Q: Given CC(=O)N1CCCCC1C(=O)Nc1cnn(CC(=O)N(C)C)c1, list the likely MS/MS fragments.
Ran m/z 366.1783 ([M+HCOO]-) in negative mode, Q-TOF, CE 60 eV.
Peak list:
mz = [108.020, 81.031, 251.153, 94.018, 152.075]
ab = [100, 8, 7, 6, 5]
label = ["C4H2N3O-", "", "C12H19N4O2-", "", ""]
CCS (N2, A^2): 190.0
